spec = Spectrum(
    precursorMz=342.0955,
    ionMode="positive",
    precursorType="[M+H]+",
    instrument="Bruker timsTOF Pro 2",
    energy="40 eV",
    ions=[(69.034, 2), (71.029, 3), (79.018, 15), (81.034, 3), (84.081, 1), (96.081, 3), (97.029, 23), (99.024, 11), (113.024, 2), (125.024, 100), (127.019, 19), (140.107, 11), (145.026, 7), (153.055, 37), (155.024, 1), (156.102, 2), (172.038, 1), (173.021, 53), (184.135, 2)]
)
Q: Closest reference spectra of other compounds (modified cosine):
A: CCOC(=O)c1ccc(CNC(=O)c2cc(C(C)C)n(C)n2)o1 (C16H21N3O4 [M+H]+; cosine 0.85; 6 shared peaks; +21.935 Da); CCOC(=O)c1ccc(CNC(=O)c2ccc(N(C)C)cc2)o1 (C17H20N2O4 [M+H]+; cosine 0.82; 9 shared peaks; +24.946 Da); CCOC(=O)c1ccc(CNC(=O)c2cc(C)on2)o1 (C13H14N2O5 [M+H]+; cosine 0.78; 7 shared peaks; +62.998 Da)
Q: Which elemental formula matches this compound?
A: C16H14F3NO4
Q: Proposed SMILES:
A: CCOC(=O)c1ccc(CNC(=O)c2ccccc2C(F)(F)F)o1
